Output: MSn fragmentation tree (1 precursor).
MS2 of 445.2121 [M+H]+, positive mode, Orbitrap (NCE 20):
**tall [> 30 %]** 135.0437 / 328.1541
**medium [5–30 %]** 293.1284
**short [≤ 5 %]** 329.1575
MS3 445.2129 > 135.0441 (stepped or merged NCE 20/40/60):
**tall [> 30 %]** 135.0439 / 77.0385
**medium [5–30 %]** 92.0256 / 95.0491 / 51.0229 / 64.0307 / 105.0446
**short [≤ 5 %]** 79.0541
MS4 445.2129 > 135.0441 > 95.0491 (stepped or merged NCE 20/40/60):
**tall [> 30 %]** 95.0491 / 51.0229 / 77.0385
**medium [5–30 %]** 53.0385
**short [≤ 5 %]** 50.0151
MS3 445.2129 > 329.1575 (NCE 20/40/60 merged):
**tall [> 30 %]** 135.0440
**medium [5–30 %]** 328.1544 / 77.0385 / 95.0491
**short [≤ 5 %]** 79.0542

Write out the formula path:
C27H29N2O4+ -(C19H22N2O2)-> C8H7O2+ -(C2O)-> C6H7O+
Question: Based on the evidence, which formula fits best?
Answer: C27H28N2O4
Question: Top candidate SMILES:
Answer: CCOc1ccc(C(CNC(=O)c2ccccc2OC)c2c[nH]c3ccccc23)cc1OC
